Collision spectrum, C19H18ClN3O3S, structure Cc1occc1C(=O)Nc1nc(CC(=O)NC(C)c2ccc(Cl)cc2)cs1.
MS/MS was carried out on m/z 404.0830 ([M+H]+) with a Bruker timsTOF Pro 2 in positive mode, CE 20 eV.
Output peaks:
BIG PEAKS [>30%]: 266.060 / 139.031 [C8H8Cl+]
MID-SIZE PEAKS [5-30%]: 404.083 [C19H19ClN3O3S+] / 221.038 [C10H9N2O2S+]
SMALL PEAKS [<5%]: 249.033 [C11H9N2O3S+] / 109.029 [C6H5O2+]
